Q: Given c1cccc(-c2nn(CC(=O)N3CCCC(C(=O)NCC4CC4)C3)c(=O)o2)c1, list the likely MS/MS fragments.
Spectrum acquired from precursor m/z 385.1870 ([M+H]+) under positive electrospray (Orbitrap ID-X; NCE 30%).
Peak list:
55.054	0.09 C4H7+
72.081	0.12 C4H10N+
111.092	0.22 C6H11N2+
112.076	0.31 C6H10NO+
124.076	0.19 C7H10NO+
131.060	0.19 C8H7N2+
152.071	1.00 C8H10NO2+
165.139	0.70 C10H17N2+
166.123	0.08 C10H16NO+
175.051	0.10 C9H7N2O2+
193.061	0.07 C9H9N2O3+
207.150	0.07 C12H19N2O+
